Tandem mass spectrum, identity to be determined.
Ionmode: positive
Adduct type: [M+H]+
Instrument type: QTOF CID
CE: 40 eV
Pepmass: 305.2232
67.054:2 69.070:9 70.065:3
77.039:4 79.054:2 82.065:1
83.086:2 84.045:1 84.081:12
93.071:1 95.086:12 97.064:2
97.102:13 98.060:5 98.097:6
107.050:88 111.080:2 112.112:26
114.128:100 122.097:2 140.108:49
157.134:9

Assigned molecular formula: C18H28N2O2
Molecular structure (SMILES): CC(CCc1ccc(O)cc1)NC(=O)N1CCCCCCC1
